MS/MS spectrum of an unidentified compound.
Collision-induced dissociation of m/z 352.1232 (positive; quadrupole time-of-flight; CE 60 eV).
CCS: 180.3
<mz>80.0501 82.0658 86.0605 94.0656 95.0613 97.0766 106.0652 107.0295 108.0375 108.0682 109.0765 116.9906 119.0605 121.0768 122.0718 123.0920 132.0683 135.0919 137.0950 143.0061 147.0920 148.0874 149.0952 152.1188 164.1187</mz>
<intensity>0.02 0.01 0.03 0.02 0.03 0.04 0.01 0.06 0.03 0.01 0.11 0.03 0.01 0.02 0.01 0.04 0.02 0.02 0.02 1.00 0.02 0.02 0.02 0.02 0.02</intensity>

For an [M+H]+ ion, the uncharged species has mass 352.1232 - 1.0073 = 351.1159 Da.
78 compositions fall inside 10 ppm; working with C17H19ClFN3O2 (+2.7 ppm; RDBE 9).
Breaking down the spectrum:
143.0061 C7H5ClF+, loss of C10H15N3O2
123.0920 C7H11N2+, loss of C10H9ClFNO2
109.0765 C6H9N2+, loss of C11H11ClFNO2
107.0295 C7H4F+, loss of C10H16ClN3O2
97.0766 C5H9N2+, loss of C12H11ClFNO2
The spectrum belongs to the C17H19ClFN3O2 compound n1c(C)c(C2OCCC2NC(=O)Cc2ccc(F)cc2Cl)cn1C.
